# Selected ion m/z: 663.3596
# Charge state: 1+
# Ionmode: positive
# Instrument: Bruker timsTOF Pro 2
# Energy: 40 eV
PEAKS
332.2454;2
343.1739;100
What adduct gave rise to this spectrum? [2M+Na]+. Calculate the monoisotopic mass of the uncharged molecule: 320.1848. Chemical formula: C16H24N4O3.
